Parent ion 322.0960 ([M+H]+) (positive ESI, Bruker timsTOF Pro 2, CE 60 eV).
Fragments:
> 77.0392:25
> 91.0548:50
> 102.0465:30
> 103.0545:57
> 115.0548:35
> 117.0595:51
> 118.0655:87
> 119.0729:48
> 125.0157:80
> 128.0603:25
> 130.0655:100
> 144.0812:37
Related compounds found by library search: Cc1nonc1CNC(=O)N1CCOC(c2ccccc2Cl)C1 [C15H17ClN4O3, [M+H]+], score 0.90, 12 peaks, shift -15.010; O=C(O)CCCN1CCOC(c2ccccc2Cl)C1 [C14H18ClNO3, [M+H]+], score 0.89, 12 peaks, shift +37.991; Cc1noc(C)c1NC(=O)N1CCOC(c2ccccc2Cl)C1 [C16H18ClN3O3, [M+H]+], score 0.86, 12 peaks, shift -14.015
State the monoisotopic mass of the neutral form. 321.0880
Candidate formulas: C15H16ClN3O3 (+2.2 ppm), C10H18F3NO5S (+9.2 ppm), C11H17F5NO2P (-9.3 ppm); 68 CHNOPSFCl formulas within 10 ppm
Based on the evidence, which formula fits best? C15H16ClN3O3
Precursor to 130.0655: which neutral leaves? C6H9ClN2O3
Enter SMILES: Cc1cc(NC(=O)N2CCOC(c3ccccc3Cl)C2)no1
Best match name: 2-(2-chlorophenyl)-N-(5-methyl-1,2-oxazol-3-yl)morpholine-4-carboxamide
